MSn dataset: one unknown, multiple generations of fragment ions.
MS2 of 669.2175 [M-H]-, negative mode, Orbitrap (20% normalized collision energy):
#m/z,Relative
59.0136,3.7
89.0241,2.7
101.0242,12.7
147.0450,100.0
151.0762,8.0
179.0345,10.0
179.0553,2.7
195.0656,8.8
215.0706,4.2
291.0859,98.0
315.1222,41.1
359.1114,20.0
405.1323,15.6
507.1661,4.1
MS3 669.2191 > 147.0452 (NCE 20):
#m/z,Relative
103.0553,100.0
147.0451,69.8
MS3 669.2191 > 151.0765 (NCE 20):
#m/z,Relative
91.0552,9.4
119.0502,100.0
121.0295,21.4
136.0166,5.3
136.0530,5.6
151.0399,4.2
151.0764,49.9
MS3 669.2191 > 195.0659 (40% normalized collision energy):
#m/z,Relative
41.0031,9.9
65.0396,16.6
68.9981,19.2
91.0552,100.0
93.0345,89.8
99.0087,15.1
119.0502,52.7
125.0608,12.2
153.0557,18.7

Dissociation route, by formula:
C34H37O14- -(C25H30O12)-> C9H7O2-
C34H37O14- -(C25H26O12)-> C9H11O2-
C34H37O14- -(C24H26O10)-> C10H11O4-
Formula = C34H38O14
Smiles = COC(=O)C1=COC(OC2OC(CO)C(O)C(O)C2O)C(=CCOC(=O)C=Cc2ccccc2)C1CC(=O)OCCc1ccc(O)cc1
